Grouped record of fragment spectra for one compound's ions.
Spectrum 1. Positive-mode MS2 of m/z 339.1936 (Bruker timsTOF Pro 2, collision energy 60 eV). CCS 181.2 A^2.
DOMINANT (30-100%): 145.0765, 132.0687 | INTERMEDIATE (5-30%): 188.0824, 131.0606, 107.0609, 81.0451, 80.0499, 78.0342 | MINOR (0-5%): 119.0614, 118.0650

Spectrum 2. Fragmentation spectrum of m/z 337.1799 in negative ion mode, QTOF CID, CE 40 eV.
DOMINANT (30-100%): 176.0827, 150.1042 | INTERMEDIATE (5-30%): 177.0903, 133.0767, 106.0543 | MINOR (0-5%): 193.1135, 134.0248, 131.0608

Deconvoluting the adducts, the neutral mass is 338.1863 from 339.1936 as [M+H]+; 338.1872 from 337.1799 as [M-H]-.
{"formula": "C18H22N6O", "fragments": "from the [M+H]+ precursor, 188.0824 C10H10N3O+; 145.0765 C9H9N2+; 132.0687 C8H8N2+; 81.0451 C4H5N2+; 78.0342 C5H4N+", "name": "N-(2-{imidazo[1,2-a]pyridin-2-yl}ethyl)-2-(1H-pyrazol-4-yl)piperidine-1-carboxamide", "smiles": "O=C(NCCc1cn2ccccc2n1)N1CCCCC1c1cn[nH]c1"}
